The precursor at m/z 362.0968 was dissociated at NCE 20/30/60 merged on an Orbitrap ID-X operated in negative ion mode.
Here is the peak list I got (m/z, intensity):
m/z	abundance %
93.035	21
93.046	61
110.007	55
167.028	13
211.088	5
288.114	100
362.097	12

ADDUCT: [M-H]-
NEUTRAL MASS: 363.1041
PRECURSOR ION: C20H16N3O2S-
FRAGMENTS: 211.088 C13H11N2O-; 167.028 C7H7N2OS-; 110.007 C5H4NS-; 93.035 C6H5O-
FORMULA: C20H17N3O2S
RDBE: 14
GROUPS: amide, thioether, benzene ring, pyridine
SMILES: N(=Cc1cccc(Oc2ccccc2)c1)NC(=O)CSc1ccccn1
NAME: N'-(3-phenoxybenzylidene)-2-(2-pyridinylsulfanyl)acetohydrazide
